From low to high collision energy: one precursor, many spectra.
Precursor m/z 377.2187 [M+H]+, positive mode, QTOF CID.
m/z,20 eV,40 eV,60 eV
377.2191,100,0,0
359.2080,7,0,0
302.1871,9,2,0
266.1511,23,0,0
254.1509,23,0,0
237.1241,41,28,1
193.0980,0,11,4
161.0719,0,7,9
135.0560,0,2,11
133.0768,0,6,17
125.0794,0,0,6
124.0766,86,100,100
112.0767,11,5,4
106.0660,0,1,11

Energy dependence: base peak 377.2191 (C19H29N4O4+) at low CE -> 124.0766 (C7H10NO+) at high CE.
Fragments	266.1511 C13H20N3O3+; 254.1509 C12H20N3O3+; 237.1241 C12H17N2O3+; 193.0980 C10H13N2O2+; 135.0560 C7H7N2O+; 133.0768 C8H9N2+; 124.0766 C7H10NO+; 112.0767 C6H10NO+
Formula	C19H28N4O4
Smiles	CCc1nc(C)c(CNC(=O)c2c3c(nn2CCOC)C(C)OC(C)C3)o1
